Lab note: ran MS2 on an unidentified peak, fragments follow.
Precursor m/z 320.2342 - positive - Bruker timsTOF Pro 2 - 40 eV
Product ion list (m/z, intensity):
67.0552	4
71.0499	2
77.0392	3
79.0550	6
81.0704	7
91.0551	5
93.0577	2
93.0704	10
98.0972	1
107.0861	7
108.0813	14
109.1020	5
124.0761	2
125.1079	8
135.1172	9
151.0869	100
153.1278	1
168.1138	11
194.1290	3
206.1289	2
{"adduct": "[M+H]+", "formula": "C18H29N3O2", "smiles": "C1CCC(C)(C#N)CN1C(=O)NC1CCOC2(CCCCC2)C1"}
